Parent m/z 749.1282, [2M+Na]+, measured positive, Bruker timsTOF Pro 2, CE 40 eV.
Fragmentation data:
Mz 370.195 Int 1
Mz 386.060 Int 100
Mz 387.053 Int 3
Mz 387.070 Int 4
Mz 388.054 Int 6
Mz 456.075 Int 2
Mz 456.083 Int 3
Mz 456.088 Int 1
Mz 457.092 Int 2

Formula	C16H17N3O3S2
